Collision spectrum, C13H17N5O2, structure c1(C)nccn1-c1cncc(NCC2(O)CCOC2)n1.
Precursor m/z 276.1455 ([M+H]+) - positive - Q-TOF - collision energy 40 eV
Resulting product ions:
83.050:36[C5H7O+] 83.061:33[C4H7N2+] 147.067:19[C7H7N4+] 160.076:19 188.093:100[C9H10N5+] 258.135:23[C13H16N5O+] 276.146:72[C13H18N5O2+]
